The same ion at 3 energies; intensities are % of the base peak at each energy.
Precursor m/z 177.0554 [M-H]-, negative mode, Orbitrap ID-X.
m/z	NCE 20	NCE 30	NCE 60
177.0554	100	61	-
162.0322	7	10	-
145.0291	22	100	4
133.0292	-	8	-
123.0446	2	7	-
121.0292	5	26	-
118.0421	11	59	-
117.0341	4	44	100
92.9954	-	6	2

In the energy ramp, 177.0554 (C10H9O3-) starts as the base peak and 117.0341 (C8H5O-) ends as it.
{"fragments": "162.0322 C9H6O3-, 145.0291 C9H5O2-, 118.0421 C8H6O-, 117.0341 C8H5O-", "formula": "C10H10O3", "name": "Methyl 4-hydroxycinnamate", "smiles": "COC(=O)C=Cc1ccc(O)cc1"}
